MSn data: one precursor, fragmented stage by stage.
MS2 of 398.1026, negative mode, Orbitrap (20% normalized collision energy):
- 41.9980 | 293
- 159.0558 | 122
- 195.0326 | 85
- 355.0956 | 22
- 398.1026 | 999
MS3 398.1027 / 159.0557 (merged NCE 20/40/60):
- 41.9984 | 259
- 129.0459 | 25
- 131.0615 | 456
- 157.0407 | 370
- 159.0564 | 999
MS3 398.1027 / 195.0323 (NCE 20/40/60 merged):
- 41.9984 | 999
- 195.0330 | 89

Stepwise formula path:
C19H17ClN5O3-, minus C10H10ClN3O2 gives C9H7N2O-
C19H17ClN5O3-, minus C10H9N3O2 gives C9H8ClN2O-
How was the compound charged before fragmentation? [M-H]-. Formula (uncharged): C19H18ClN5O3. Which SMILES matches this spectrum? NC(=O)N1CCc2cc(NC(=O)c3cc(N4CCNC4=O)ccc3Cl)ccc21.
